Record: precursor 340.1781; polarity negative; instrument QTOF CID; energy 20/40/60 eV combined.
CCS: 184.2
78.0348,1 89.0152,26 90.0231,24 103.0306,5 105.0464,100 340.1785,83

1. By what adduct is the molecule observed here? [M-H]-
2. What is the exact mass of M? 341.1852
3. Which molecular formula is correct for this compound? C18H23N5O2
4. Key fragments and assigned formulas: 105.0464 C6H5N2-; 103.0306 C6H3N2-; 90.0231 C5H2N2-; 89.0152 C5HN2-
5. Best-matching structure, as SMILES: CCn1nccc1C1OCCCC1CNC(=O)c1ccc(C#N)n1C
